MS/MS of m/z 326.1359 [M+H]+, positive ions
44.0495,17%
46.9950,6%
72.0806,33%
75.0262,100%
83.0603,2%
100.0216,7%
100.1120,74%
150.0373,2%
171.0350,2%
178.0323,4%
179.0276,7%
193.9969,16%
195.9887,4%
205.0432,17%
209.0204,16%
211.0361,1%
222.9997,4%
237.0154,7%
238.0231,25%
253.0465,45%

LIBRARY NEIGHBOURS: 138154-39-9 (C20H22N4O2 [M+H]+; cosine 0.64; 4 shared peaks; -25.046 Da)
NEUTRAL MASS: 325.1283
CANDIDATE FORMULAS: C11H20FN3O7 (+0.3 ppm), C15H23N3OS2 (+1.1 ppm), C10H18F3N7S (-3.2 ppm); 25 CHNOPSFCl formulas within 5 ppm
FORMULA: C15H23N3OS2
FRAGMENTS: 253.0465 C11H13N2OS2+, 238.0231 C10H10N2OS2+, 209.0204 C9H9N2S2+, 205.0432 C10H9N2OS+, 193.9969 C8H6N2S2+, 100.1120 C6H14N+, 72.0806 C4H10N+, 44.0495 C2H6N+
NEUTRAL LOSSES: C4H11N (diethylamine) to 253.0465
SMILES: CCN(CC)CCOc1nc(SC)nc2sc(C)c(C)c12
INSTRUMENT: Orbitrap ID-X
COLLISION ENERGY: 60% (normalized)
